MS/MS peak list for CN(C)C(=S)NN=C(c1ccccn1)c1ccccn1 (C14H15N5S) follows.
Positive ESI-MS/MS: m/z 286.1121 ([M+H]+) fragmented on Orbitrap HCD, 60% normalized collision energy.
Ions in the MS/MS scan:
52.0307 2
54.0337 6
55.0416 7
68.0255 2
79.0415 100 C5H5N+
82.0286 3
88.0214 4 C3H6NS+
95.0365 24
105.0446 27 C6H5N2+
182.0717 2 C11H8N3+
183.0795 4 C11H9N3+
